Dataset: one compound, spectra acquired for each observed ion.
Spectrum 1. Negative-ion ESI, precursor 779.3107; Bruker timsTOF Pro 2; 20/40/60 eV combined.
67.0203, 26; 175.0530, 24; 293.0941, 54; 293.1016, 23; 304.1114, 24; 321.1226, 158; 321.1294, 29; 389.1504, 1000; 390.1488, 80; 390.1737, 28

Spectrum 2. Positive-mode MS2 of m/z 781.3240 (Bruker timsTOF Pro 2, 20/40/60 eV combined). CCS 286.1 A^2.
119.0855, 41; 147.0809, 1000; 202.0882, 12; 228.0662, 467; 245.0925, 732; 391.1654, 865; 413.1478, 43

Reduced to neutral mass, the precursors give 390.1590 from 779.3107 as [2M-H]-, 390.1584 from 781.3240 as [2M+H]+.
formula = C23H22N2O4
fragments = from the [2M-H]- precursor, 389.1504 C23H21N2O4-; 321.1226 C19H17N2O3-; 293.0941 C17H13N2O3-
smiles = Cc1ccc(C(=O)NC2CCOc3c(C)cccc32)cc1NC(=O)c1ccco1
name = N-(2-methyl-5-{[(4S)-8-methyl-3,4-dihydro-2H-1-benzopyran-4-yl]carbamoyl}phenyl)furan-2-carboxamide
